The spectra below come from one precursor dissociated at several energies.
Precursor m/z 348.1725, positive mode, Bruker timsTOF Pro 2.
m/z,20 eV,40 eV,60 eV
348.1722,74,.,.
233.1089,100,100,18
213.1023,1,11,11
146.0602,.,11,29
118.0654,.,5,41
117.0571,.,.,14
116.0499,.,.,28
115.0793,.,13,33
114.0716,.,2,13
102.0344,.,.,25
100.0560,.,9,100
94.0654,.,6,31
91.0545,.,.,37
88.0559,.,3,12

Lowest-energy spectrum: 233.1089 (C13H14FN2O+) on top. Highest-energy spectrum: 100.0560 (C5H7FN+) on top.
adduct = [M+H]+
fragments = 233.1089 C13H14FN2O+, 213.1023 C13H13N2O+, 146.0602 C9H8NO+, 118.0654 C8H8N+, 117.0571 C8H7N+, 116.0499 C8H6N+, 115.0793 C6H10FN+, 114.0716 C6H9FN+
formula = C18H22FN3O3
smiles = N#Cc1cccc(OCCN2CC(F)CC2C(=O)N2CCOCC2)c1
